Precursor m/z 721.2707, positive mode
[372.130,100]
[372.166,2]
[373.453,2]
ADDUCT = [2M+Na]+
FORMULA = C18H18F3N3O
FRAGMENTS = 372.130 C18H18F3N3NaO+
INSTRUMENT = Bruker timsTOF Pro 2
COLLISION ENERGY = 20 eV
CCS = 255.1
